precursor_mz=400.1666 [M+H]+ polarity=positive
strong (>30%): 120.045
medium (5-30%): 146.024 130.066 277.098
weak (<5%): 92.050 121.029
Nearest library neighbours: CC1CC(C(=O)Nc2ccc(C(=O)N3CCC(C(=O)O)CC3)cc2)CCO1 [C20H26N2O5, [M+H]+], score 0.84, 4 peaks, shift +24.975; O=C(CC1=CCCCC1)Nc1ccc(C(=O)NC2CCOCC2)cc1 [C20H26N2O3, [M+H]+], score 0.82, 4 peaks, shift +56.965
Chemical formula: C24H21N3O3
Major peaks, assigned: 146.024 C8H4NO2+, 130.066 C9H8N+, 120.045 C7H6NO+
What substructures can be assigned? amide; methoxy; benzene ring; indole
Assigned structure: COc1ccccc1NC(=O)c1ccc(NC(=O)Cc2c[nH]c3ccccc23)cc1
Instrument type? Bruker timsTOF Pro 2
Energy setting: 40 eV
CCS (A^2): 207.5
